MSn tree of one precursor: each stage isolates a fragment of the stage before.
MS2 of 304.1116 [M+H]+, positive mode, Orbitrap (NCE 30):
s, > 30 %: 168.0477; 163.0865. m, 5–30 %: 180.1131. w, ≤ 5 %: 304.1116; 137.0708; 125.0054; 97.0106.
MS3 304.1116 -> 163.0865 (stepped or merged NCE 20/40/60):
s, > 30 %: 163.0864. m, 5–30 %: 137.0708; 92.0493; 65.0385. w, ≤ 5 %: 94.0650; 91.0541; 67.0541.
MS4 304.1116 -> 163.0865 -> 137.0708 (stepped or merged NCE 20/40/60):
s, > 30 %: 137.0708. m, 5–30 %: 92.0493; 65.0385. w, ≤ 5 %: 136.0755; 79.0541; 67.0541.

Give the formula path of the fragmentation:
C15H18N3O2S+ -(C6H7NOS)-> C9H11N2O+ -(C2H2)-> C7H9N2O+
Which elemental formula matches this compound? C15H17N3O2S
Structural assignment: O=C(Cc1cccs1)NCCn1nc2c(cc1=O)CCC2
